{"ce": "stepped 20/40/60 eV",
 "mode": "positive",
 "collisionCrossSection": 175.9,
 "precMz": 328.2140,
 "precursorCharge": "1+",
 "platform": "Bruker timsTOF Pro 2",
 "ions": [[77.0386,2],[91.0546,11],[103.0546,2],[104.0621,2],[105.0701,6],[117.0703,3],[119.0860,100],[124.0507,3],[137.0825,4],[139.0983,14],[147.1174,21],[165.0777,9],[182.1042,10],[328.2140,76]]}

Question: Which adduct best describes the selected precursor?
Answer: [M+H]+
Question: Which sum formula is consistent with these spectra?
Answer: C18H25N5O
Question: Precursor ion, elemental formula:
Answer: C18H26N5O+
Question: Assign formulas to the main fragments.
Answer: 147.1174 C11H15+; 139.0983 C6H11N4+; 119.0860 C9H11+
Question: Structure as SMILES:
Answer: Cc1cc(C)cc(CC(C)NC(=O)N2CCn3nc(C)nc3C2)c1
Question: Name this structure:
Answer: N-[1-(3,5-dimethylphenyl)propan-2-yl]-2-methyl-5H,6H,7H,8H-[1,2,4]triazolo[1,5-a]pyrazine-7-carboxamide
